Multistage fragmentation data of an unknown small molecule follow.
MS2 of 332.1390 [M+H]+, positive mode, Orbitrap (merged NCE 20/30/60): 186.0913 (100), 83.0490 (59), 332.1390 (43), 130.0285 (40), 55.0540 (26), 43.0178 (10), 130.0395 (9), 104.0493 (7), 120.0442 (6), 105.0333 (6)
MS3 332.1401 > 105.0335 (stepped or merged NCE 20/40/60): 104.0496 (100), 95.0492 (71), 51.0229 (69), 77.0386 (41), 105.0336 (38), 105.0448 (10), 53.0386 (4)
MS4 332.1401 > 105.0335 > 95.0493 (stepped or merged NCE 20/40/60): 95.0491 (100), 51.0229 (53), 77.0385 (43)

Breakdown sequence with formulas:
C20H18N3O2+ -(C13H13N3O)-> C7H5O+
{"formula": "C20H17N3O2", "smiles": "c1(-c2nc(CCNC(=O)c3cccc(C#N)c3)c(C)o2)ccccc1"}
